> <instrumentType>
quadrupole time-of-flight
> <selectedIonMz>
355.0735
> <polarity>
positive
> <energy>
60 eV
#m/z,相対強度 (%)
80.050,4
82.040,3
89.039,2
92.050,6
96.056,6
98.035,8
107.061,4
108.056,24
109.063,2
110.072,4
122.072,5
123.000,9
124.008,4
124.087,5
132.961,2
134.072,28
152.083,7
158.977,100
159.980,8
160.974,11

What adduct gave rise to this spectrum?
[M+H]+
What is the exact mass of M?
354.0650
Formula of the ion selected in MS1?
C15H17Cl2N4O2+
Note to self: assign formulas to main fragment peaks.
158.977 C7H5Cl2+; 134.072 C7H8N3+; 108.056 C5H6N3+
Any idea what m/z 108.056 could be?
C5H6N3+
Which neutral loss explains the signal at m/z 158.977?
C8H12N4O2
What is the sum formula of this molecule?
C15H16Cl2N4O2
rdbe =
9
Which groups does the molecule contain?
amide, benzene ring, aryl chloride
What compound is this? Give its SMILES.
O=C(Cc1c(Cl)cccc1Cl)NCC1CCC(c2ncn[nH]2)O1
